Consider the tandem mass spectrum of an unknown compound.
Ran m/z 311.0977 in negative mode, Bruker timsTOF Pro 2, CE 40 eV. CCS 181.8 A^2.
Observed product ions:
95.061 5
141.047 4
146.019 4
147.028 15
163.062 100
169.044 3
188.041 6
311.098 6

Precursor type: [M-H]-. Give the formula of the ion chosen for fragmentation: C16H15N4OS-. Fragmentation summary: 188.041 C10H8N2S-; 95.061 C5H7N2-. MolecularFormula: C16H16N4OS. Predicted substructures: amide; benzene ring; pyrazole; thiazole. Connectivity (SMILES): Cc1cc(C(=O)Nc2nc(Cc3ccccc3)cs2)n(C)n1. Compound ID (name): N-(4-benzyl-1,3-thiazol-2-yl)-1,3-dimethyl-1H-pyrazole-5-carboxamide.
